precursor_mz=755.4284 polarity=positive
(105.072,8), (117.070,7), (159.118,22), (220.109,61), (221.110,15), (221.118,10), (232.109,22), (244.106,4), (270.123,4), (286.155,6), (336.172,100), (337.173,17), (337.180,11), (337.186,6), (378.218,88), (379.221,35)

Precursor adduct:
[2M+H]+
Composition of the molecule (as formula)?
C23H27N3O2
Fragment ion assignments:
378.218 C23H28N3O2+; 336.172 C20H22N3O2+; 232.109 C12H14N3O2+; 220.109 C11H14N3O2+; 159.118 C12H15+
Structure, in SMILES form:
Cc1ccc(C2CC(C)N(C(=O)c3cc(C(C)C)nc4onc(C)c34)C2)cc1
MS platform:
Bruker timsTOF Pro 2
Which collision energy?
60 eV
CCS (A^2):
273.0
